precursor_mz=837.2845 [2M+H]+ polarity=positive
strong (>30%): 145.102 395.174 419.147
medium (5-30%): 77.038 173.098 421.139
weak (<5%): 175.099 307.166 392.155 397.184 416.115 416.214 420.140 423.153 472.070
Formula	C21H26N2O3S2
Fragments	145.102 C11H13+, 77.038 C6H5+
Groups	amide; sulfonamide; benzene ring; piperidine; thiophene
Smiles	C1CN(C(=O)C2(c3cc(C)cc(C)c3)CC2)CCC1NS(=O)(=O)c1cccs1
Instrument	Bruker timsTOF Pro 2
Collision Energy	40 eV
Ccs	274.0
